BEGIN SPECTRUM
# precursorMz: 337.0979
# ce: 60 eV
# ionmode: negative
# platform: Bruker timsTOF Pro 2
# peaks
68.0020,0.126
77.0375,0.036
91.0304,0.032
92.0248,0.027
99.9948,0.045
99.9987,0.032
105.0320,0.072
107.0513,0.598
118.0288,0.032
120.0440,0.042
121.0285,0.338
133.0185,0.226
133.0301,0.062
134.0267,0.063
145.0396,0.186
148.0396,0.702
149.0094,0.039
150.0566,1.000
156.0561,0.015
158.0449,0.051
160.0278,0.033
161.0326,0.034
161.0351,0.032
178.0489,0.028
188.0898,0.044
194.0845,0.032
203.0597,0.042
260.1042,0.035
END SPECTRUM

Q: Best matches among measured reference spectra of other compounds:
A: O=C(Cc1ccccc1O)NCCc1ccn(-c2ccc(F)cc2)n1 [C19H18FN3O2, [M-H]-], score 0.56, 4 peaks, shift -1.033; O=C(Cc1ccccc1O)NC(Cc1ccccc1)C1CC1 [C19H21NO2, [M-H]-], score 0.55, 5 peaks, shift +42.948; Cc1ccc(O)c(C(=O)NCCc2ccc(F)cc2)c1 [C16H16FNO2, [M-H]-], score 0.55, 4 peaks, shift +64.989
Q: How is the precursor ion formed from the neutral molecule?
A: [M-H]-
Q: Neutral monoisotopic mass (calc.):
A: 338.1049
Q: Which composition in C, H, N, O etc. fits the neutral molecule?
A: C14H18N4O4S
Q: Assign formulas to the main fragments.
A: 133.0301 C8H5O2-; 121.0285 C7H5O2-; 107.0513 C7H7O-
Q: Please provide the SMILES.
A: COc1ccc(CN(CCO)C(=O)Nc2nncs2)c(OC)c1
